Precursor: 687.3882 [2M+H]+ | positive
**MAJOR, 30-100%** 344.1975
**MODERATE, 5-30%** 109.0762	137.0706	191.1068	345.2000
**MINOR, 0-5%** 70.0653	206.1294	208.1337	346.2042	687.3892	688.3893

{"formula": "C19H25N3O3", "precursor_ion": "C38H51N6O6+", "fragments": "344.1975 C19H26N3O3+, 191.1068 C12H15O2+, 137.0706 C7H9N2O+, 109.0762 C6H9N2+, 70.0653 C4H8N+", "groups": "amide; methoxy; benzene ring; pyrrolidine; pyrazole", "smiles": "COc1ccc(C2CCCN2C(=O)Cc2c(C)n[nH]c2C)cc1OC", "instrument": "Bruker timsTOF Pro 2", "collision_energy": "stepped 20/40/60 eV", "ccs": "255.3"}
